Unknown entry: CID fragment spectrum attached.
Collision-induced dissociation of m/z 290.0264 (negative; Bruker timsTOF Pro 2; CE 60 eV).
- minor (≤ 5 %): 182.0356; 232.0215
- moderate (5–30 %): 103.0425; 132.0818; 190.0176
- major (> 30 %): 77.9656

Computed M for [M-H]-: 290.0264 + 1.0073 = 291.0337
Mass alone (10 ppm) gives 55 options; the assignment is C11H14ClNO4S, error +1.6 ppm, RDBE 5.
Product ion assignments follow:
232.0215 C9H11ClNO2S-, loss of C2H2O2
77.9656 NO2S-, loss of C11H13ClO2
Fragment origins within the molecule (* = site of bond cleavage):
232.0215 *NS(=O)(=O)c1cc(CCC)ccc1Cl
77.9656 *NS(*)(=O)=O
What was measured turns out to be O=S(=O)(NCC(=O)O)c1cc(CCC)ccc1Cl, i.e. C11H14ClNO4S.
